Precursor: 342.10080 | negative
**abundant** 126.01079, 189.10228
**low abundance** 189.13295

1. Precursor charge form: [M-H]-
2. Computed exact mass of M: 343.1088
3. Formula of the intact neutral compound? C18H18ClN3O2
4. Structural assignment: O=C(Nc1ccc(C(=O)N2CCCC2)cc1)Nc1cccc(Cl)c1
5. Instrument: Orbitrap ID-X
6. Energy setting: NCE 20%
